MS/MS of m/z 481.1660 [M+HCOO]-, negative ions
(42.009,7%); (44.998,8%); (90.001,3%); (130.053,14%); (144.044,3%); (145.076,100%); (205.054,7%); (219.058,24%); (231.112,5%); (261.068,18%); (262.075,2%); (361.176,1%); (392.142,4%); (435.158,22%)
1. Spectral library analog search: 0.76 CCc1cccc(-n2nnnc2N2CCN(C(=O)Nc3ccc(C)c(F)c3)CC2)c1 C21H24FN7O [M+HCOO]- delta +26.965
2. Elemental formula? C22H24N6O2S
3. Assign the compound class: Organoheterocyclic compounds > Azoles > Tetrazoles
4. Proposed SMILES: CCc1ccccc1-n1nnnc1SCC(=O)NCCc1c[nH]c2cc(OC)ccc12
5. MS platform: Orbitrap ID-X
6. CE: NCE 15/20/60 merged
